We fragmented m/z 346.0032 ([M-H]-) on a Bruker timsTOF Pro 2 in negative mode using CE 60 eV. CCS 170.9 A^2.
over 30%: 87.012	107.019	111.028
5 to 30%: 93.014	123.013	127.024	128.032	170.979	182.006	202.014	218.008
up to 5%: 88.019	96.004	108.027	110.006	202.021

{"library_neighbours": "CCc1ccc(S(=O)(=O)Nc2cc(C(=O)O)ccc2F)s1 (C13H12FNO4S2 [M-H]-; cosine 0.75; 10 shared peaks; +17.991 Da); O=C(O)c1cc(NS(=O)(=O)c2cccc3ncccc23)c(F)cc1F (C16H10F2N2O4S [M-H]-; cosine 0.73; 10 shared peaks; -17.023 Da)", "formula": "C13H11F2NO4S2", "fragments": "128.032 C6H4F2N-, 96.004 C5H4S-, 93.014 C6H2F-", "rdbe": "8", "smiles": "CCc1ccc(S(=O)(=O)Nc2cc(C(=O)O)c(F)cc2F)s1"}
